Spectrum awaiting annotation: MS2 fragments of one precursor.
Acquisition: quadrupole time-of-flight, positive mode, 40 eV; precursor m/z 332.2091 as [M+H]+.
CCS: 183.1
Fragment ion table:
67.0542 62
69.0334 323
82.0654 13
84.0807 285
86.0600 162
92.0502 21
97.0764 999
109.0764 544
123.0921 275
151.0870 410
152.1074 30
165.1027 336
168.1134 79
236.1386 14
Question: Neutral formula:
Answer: C17H25N5O2
Question: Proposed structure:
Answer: Cc1cc(C)n(C(C)CC(=O)NC2(c3noc(C)n3)CCCC2)n1
